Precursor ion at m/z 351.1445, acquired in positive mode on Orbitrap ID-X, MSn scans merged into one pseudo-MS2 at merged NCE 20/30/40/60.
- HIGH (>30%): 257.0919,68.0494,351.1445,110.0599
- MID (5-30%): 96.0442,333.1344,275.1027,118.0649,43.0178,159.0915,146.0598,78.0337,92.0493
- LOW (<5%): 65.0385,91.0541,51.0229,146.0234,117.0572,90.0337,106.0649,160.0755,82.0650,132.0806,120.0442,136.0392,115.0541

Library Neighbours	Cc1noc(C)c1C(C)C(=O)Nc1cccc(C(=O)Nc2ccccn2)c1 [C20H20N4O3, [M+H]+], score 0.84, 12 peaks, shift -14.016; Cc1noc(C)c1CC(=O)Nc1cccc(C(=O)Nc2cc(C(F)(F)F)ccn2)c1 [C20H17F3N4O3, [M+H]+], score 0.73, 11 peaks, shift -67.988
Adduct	[M+H]+
Formula	C19H18N4O3
Rdbe	13
Smiles	Cc1noc(C)c1CC(=O)Nc1cccc(C(=O)Nc2ccccn2)c1
